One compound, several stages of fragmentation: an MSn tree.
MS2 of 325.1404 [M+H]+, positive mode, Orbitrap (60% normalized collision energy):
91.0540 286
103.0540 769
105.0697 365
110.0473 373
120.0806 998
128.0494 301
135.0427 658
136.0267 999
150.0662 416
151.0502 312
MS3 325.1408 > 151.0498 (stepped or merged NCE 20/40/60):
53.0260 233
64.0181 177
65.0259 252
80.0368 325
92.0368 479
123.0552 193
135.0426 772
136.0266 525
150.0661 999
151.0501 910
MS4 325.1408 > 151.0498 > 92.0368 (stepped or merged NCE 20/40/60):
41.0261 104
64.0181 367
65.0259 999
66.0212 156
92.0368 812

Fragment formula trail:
C16H17N6O2+ -(C9H10N4)-> C7H7N2O2+ -(C2H3O2)-> C5H4N2+
{"formula": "C16H16N6O2", "smiles": "COc1ncccc1NC(=O)C(Cc1ccccc1)n1cnnn1"}
